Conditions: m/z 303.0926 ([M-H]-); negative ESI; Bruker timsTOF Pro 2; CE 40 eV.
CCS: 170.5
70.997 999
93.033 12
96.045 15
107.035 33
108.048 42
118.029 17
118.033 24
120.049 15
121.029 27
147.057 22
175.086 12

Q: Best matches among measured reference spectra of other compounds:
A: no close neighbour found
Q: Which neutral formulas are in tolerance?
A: C14H16N4O2S (+1.6 ppm), C19H13FN2O (-4.3 ppm), C16H17ClN2O2 (+6.6 ppm), C9H22FN2O4PS (-7.6 ppm); 51 CHNOPSFCl formulas within 10 ppm
Q: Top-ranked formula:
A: C14H16N4O2S
Q: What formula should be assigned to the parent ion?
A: C14H15N4O2S-
Q: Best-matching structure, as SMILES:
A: Cc1nnsc1C(=O)N1CCN(c2ccccc2O)CC1
